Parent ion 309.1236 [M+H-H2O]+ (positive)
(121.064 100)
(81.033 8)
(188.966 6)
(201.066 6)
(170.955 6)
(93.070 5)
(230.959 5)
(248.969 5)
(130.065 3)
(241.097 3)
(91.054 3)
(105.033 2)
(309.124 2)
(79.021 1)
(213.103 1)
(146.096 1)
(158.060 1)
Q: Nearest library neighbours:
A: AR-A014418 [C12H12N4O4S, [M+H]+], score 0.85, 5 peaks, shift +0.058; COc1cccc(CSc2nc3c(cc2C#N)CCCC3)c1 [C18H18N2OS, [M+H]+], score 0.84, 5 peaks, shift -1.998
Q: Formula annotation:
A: C18H18N2O4
Q: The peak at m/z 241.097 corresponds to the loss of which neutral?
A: C4H4O
Q: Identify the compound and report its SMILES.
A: CC(O)(CNC(=O)c1cc(-c2ccccc2)on1)Cc1ccco1
Q: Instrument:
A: Orbitrap ID-X
Q: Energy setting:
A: NCE 20%
